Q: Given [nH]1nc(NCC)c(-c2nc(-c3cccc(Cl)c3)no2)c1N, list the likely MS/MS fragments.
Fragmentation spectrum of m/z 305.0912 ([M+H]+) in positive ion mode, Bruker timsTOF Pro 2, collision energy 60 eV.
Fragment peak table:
135.0672   1000
80.0496   523
107.0605   385
125.0458   381
83.0605   345
124.0385   335
93.0453   207
111.0668   189
151.0624   189
109.0506   149
81.0450   146
110.9997   129
94.0403   119
118.0409   110
108.0560   104
97.0509   84
83.0481   81
105.0456   77
67.0285   75
82.0417   71
CCS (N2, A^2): 176.3
